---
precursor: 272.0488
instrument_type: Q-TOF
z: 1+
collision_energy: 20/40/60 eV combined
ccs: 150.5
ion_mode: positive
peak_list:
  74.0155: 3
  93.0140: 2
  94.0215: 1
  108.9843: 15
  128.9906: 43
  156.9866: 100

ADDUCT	[M+H]+
FORMULA	C12H11ClFNO3
GROUPS	carboxylic acid; amide; benzene ring; aryl fluoride; aryl chloride
SMILES	O=C(O)CN(C(=O)c1cccc(F)c1Cl)C1CC1
